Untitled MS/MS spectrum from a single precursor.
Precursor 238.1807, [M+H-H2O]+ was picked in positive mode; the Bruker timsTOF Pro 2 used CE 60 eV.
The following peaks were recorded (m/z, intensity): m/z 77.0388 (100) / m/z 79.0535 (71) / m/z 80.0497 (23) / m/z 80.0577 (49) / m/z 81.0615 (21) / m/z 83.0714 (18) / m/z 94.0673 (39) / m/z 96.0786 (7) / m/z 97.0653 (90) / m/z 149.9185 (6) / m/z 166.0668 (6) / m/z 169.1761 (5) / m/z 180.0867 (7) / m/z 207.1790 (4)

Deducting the [M+H-H2O]+ adduct from the precursor gives 238.1807 + 17.0033 = 255.1840 Da.
Within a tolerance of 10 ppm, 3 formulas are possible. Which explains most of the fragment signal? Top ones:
C14H25NO3 +2.1 ppm, 68%
C7H22FN7O2 +8.2 ppm, 13%
Best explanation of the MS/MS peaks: C14H25NO3 (+2.1 ppm, RDBE 3).
Subformula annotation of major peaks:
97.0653 C6H9O+, loss of C8H15NO
83.0714 C5H9N+, loss of C9H15O2
80.0497 C5H6N+, loss of C9H18O2
79.0535 C6H7+, loss of C8H17NO2
77.0388 C6H5+, loss of C8H19NO2
What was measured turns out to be O=C(CC1CCCCC1)NCC1(O)CCOCC1, i.e. C14H25NO3.
